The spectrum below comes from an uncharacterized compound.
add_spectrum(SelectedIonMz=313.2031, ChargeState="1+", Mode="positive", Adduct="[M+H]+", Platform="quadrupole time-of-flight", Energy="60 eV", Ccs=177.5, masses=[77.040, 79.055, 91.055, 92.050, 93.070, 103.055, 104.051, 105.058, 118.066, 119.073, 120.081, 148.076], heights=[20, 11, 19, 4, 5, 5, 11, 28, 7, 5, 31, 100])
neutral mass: 312.1950
formula: C18H24N4O
smiles: CN(C)c1ccc(C(=O)N2CCCC(c3nccn3C)C2)cc1
